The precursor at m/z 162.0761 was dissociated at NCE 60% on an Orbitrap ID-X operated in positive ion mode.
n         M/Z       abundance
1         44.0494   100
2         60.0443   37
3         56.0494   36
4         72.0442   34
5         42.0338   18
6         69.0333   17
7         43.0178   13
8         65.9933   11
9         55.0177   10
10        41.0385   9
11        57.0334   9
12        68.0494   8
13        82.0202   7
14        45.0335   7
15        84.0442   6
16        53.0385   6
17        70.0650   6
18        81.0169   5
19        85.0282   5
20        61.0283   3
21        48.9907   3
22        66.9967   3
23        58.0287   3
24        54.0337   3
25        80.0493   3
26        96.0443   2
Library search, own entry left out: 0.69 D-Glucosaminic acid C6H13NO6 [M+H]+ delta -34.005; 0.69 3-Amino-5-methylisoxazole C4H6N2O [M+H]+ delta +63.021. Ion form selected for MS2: [M+H-H2O]+. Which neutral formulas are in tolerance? C6H13NO5 (+0.1 ppm), C7H17NS2 (-4.8 ppm). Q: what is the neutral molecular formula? C6H13NO5. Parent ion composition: C6H12NO4+. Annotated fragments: 72.0442 C3H6NO+, 69.0333 C4H5O+, 60.0443 C2H6NO+, 56.0494 C3H6N+, 55.0177 C3H3O+, 44.0494 C2H6N+, 43.0178 C2H3O+, 42.0338 C2H4N+. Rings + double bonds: 1. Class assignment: Carbohydrates and carbohydrate conjugates. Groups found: aldehyde, alcohol, primary amine. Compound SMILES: C(O)C(O)C(O)C(O)C(N)C=O. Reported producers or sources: Escherichia coli.
